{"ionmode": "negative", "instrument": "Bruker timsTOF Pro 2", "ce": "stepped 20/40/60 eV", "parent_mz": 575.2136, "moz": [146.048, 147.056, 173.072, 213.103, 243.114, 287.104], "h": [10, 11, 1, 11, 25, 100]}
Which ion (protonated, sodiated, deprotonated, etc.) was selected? [2M-H]-
Mass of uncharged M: 288.1110
Which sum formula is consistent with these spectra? C15H16N2O4
What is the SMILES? Cc1cccc2nc(N3CC4COCC4(C(=O)O)C3)oc12
